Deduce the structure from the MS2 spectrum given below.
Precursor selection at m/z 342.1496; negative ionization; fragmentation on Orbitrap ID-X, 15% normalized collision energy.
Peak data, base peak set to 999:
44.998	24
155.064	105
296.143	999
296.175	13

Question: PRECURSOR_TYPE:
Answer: [M+HCOO]-
Question: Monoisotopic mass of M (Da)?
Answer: 297.1511
Question: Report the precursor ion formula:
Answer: C15H24N3O4S-
Question: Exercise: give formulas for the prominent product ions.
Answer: 296.143 C14H22N3O2S-; 155.064 C7H11N2S-
Question: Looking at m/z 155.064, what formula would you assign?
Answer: C7H11N2S-
Question: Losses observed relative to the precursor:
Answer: CH2O2 (formic acid from the adduct) to 296.143
Question: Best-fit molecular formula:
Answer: C14H23N3O2S
Question: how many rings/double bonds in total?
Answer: 5
Question: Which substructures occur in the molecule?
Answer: alcohol; urea; thiazole
Question: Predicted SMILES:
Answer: CC(C)(C)c1cnc(NC(=O)NC2CC(O)C2(C)C)s1
